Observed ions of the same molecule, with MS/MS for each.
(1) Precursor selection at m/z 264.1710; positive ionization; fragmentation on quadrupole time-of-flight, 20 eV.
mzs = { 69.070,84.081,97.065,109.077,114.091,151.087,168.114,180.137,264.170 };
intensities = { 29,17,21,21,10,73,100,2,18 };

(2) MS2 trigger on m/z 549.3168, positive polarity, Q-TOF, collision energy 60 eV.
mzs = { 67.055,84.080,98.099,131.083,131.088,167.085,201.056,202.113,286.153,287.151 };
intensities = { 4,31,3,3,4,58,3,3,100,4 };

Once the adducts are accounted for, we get 263.1637 from 264.1710 as [M+H]+, 263.1638 from 549.3168 as [2M+Na]+.
What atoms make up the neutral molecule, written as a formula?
C14H21N3O2
Annotate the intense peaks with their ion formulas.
from the [2M+Na]+ precursor, 286.153 C14H21N3NaO2+; 84.080 C5H10N+; 67.055 C5H7+
What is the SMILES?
Cc1nc(C2(NC(=O)C3CCCC3)CCCC2)no1
